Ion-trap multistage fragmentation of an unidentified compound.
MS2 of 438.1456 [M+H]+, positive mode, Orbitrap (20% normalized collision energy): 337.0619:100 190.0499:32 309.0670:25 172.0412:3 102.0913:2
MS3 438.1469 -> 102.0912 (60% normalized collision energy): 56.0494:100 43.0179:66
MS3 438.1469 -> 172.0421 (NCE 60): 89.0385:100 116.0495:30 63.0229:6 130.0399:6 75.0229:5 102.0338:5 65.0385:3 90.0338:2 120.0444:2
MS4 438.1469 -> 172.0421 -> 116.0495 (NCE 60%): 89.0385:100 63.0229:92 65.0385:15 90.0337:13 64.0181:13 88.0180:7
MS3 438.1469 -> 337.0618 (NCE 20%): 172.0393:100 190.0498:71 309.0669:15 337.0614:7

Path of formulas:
C23H21FN3O5+ -(C18H9FN2O4)-> C5H12NO+
C23H21FN3O5+ -(C5H11NO)-> C18H10FN2O4+
Q: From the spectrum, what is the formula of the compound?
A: C23H20FN3O5
Q: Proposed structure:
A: c1cc(F)ccc1-n1c(=O)c2oc3ccccc3c2n(CC(=O)NCC2CCCO2)c1=O
